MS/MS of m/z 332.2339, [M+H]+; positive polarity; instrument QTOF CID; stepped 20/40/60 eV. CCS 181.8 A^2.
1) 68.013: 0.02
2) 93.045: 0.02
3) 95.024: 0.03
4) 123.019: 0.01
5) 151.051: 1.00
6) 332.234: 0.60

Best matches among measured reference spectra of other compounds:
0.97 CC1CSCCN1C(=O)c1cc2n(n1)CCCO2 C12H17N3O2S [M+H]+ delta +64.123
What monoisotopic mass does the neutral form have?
331.2260
Formulas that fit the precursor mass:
C19H29N3O2 (+2.0 ppm), C9H27F2N9O2 (+3.2 ppm), C18H34ClNO2 (-3.6 ppm), C14H30ClN7 (+4.5 ppm), C14H29F4N3O (+5.9 ppm); 13 CHNOPSFCl formulas within 10 ppm
Q: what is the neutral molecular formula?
C19H29N3O2
Main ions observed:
151.051 C7H7N2O2+, 95.024 C4H3N2O+
Present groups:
amide; pyrazole
Give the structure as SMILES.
O=C(c1cc2n(n1)CCCO2)N1CCCCCC1C1CCCCC1
